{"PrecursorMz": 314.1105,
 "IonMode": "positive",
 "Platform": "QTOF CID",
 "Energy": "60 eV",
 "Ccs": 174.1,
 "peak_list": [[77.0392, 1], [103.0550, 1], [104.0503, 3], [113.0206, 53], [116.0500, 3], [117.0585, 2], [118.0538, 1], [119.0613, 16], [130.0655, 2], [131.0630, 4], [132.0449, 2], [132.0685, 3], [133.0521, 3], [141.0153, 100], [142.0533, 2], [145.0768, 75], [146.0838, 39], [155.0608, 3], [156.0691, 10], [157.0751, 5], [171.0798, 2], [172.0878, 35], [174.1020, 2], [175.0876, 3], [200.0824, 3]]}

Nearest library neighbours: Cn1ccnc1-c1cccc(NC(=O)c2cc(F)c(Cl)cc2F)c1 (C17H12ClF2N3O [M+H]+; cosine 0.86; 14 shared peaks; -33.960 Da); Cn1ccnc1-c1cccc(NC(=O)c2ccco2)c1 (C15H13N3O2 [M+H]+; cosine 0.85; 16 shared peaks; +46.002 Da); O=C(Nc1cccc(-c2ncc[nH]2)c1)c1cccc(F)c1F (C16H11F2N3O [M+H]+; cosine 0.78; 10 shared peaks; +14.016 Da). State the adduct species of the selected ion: [M+H]+. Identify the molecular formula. C17H13F2N3O. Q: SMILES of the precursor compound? Cn1ccnc1-c1cccc(NC(=O)c2ccc(F)cc2F)c1.
